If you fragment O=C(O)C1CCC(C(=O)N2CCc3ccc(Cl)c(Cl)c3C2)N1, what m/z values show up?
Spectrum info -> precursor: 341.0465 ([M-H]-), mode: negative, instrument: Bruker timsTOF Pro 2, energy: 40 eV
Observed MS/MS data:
data = [(78.0342, 14, "C5H4N-"), (96.0461, 50, "C5H6NO-"), (111.0205, 10, "C4H3N2O2-"), (112.0032, 16, "C4H2NO3-"), (112.0398, 88, "C5H6NO2-"), (156.0464, 12, "C10H6NO-"), (164.0264, 17, "C9H7ClN-"), (170.9771, 14, "C8H5Cl2-"), (172.9921, 16), (197.9880, 33, "C9H6Cl2N-"), (200.0045, 100, "C9H8Cl2N-"), (227.9994, 8, "C10H8Cl2NO-"), (236.9851, 7), (254.0142, 50, "C12H10Cl2NO-"), (295.0062, 73, "C13H9Cl2N2O2-"), (341.0472, 36, "C15H15Cl2N2O3-")]
Ion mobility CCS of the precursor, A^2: 180.6
